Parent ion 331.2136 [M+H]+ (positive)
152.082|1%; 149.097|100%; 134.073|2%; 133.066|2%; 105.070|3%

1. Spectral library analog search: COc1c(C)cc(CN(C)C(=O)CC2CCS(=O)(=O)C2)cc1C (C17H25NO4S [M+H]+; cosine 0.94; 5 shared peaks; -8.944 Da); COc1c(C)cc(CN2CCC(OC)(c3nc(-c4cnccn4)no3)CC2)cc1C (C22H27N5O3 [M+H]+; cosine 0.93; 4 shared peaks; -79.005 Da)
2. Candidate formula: C18H26N4O2
3. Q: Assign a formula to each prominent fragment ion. 149.097 C10H13O+, 105.070 C8H9+
4. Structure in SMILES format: COc1c(C)cc(CN(C)C(=O)NCCCn2ccnc2)cc1C
5. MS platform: Bruker timsTOF Pro 2
6. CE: 40 eV
7. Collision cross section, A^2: 174.4
